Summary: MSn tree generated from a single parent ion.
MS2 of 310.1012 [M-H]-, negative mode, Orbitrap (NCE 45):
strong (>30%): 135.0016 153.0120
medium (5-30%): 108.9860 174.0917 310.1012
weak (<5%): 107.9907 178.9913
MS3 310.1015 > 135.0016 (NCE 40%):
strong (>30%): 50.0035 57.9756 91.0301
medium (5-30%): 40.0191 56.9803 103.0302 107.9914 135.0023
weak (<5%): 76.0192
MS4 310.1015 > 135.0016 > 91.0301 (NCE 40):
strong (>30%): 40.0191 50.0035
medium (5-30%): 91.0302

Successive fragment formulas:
C17H16N3OS- -(C11H13NO)-> C6H3N2S- -(CS)-> C5H3N2-
Q: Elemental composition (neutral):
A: C17H17N3OS
Q: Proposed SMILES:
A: CCC(C)c1ccccc1NC(=O)c1ccc2nsnc2c1
